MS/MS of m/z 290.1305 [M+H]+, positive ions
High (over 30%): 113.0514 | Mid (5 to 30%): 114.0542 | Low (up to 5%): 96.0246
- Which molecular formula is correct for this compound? C15H16FN3O2
- Label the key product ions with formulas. 113.0514 C5H6FN2+, 96.0246 C5H3FN+
- Write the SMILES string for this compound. COCC(NC(=O)Nc1ccncc1F)c1ccccc1
- Instrument: Bruker timsTOF Pro 2
- Energy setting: 20/40/60 eV combined
- Collision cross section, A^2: 168.9
